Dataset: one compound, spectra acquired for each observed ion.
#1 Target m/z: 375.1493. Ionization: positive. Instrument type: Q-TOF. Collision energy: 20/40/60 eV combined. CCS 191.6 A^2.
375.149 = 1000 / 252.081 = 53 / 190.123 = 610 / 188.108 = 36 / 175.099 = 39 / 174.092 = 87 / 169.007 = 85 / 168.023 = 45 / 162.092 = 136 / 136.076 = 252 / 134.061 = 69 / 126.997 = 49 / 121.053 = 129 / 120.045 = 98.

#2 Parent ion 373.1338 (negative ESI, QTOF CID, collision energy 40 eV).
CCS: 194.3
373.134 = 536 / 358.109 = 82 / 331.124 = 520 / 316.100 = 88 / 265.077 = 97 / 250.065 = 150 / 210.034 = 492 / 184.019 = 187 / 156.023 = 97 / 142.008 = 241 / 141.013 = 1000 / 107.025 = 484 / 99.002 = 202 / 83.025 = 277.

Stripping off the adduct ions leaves 374.1420 from 375.1493 as [M+H]+; 374.1411 from 373.1338 as [M-H]-.
Formula: C18H22N4O3S
Fragments: from the [M-H]- precursor, 331.124 C16H19N4O2S-, 210.034 C8H8N3O2S-, 142.008 C4H4N3OS-, 141.013 C5H5N2OS-, 99.002 C3H3N2S-
Smiles: COc1ccccc1N1CCC(NC(=O)c2csc(NC(C)=O)n2)CC1
Name: 2-acetamido-N-[1-(2-methoxyphenyl)piperidin-4-yl]-1,3-thiazole-4-carboxamide
